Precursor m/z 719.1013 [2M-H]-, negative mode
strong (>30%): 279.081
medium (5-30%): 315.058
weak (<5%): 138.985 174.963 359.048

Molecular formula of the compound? C14H17ClN2O5S
Present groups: carboxylic acid; amide; sulfonamide; benzene ring; piperidine; aryl chloride
In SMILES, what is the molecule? C1CCN(C(=O)CNS(=O)(=O)c2ccc(C(=O)O)c(Cl)c2)CC1
Name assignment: 2-chloro-4-{[2-oxo-2-(piperidin-1-yl)ethyl]sulfamoyl}benzoic acid
Which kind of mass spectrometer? Bruker timsTOF Pro 2
Which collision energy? 60 eV
Collision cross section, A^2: 244.3
